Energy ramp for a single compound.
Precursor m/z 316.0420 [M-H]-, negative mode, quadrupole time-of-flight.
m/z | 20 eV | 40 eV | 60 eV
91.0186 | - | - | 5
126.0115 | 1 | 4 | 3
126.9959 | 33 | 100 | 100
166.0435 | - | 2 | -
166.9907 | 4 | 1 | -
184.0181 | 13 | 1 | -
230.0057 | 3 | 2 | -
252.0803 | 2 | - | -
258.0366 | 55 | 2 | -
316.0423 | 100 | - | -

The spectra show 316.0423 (C13H15ClNO4S-) as the strongest signal at low energy, with 126.9959 (C6H4ClO-) taking its place at high energy.
FORMULA	C13H16ClNO4S
SMILES	O=C(COc1ccc(Cl)cc1)NC1CCS(=O)(=O)CC1
